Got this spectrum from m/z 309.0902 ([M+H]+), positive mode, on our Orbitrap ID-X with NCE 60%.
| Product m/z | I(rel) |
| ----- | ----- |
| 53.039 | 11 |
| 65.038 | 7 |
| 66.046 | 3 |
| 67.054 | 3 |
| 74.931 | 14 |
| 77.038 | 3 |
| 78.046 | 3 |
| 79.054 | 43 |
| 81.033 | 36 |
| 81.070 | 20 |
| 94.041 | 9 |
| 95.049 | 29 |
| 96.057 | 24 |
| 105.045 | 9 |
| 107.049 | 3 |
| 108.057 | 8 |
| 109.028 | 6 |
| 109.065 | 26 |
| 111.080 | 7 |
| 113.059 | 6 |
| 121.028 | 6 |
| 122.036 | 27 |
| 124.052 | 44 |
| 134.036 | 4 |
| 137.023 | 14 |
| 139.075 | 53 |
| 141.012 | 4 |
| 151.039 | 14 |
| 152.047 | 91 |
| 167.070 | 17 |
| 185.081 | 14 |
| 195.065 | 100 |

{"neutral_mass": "308.0831", "precursor_ion": "C14H17N2O4S+", "formula": "C14H16N2O4S", "rdbe": "8", "smiles": "COc1cc(C(=O)Nc2nc(C)cs2)cc(OC)c1OC"}
